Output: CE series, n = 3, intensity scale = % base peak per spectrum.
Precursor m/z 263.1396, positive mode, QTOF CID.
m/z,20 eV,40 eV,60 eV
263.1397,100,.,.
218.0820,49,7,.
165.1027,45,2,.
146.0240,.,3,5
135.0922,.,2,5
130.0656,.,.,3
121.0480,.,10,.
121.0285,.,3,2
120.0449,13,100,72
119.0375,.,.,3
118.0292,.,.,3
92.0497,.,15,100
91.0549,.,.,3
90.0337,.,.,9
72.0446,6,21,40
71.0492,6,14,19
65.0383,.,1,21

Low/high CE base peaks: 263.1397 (C14H19N2O3+) / 92.0497 (C6H6N+).
Question: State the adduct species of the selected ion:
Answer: [M+H]+
Question: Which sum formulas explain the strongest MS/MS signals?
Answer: 218.0820 C12H12NO3+, 165.1027 C9H13N2O+, 120.0449 C7H6NO+, 92.0497 C6H6N+, 72.0446 C3H6NO+, 71.0492 C4H7O+, 65.0383 C5H5+
Question: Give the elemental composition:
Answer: C14H18N2O3
Question: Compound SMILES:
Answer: C1CCOC1C(=O)Nc1ccc(C(=O)N(C)C)cc1
Question: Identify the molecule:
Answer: N-[4-(dimethylcarbamoyl)phenyl]oxolane-2-carboxamide
